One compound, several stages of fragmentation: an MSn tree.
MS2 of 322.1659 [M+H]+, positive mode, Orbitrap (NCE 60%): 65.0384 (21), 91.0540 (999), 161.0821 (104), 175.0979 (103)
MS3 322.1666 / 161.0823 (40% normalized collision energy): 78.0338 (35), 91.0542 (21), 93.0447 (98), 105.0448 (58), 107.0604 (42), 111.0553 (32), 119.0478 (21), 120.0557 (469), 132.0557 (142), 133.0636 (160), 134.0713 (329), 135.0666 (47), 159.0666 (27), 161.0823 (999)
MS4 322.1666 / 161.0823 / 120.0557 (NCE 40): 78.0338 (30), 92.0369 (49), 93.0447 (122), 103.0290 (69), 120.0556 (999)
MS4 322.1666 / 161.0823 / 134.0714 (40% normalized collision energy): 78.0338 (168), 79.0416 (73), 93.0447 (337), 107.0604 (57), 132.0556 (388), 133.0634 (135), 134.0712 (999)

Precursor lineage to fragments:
C18H20N5O+, minus C10H11NO gives C8H9N4+, minus C2H3N gives C6H6N3+
C18H20N5O+, minus C10H11NO gives C8H9N4+, minus CHN gives C7H8N3+
Formula: C18H19N5O
Smiles: Cn1c(N2CCN(Cc3ccccc3)C(=O)C2)nc2cccnc21
